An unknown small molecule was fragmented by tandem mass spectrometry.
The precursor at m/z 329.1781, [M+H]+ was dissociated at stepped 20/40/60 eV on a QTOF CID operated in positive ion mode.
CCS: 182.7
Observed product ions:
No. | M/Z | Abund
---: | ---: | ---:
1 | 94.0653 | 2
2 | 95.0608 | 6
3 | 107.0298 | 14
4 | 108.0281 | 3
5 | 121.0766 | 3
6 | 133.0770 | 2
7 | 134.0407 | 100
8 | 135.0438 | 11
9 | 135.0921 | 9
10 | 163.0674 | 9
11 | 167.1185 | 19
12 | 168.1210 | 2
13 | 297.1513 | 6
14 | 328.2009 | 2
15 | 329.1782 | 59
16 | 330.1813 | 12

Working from [M+H]+: M = 329.1781 - 1.0073 = 328.1708 Da.
Elemental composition C18H21FN4O (+2.7 ppm, RDBE 10), picked from 39 formulas within 10 ppm.
Top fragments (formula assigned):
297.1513 C17H18FN4+, loss of methanol (CH4O)
167.1185 C9H15N2O+, loss of C9H7FN2
163.0674 C9H8FN2+, loss of C9H14N2O
135.0921 C8H11N2+, loss of C10H11FN2O
134.0407 C8H5FN+, loss of C10H17N3O
107.0298 C7H4F+, loss of C11H18N4O
95.0608 C5H7N2+, loss of C13H15FN2O
Candidate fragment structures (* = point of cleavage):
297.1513 *CC1CN(Cc2ccc(F)c(C#N)c2)CC1c1cnn(C)c1
134.0407 *Cc1ccc(F)c(C#N)c1
107.0298 *Cc1ccc(F)c(*)c1
95.0608 *C(*)c1cnn(C)c1
Structure: COCC1CN(Cc2ccc(F)c(C#N)c2)CC1c1cnn(C)c1 (C18H21FN4O).
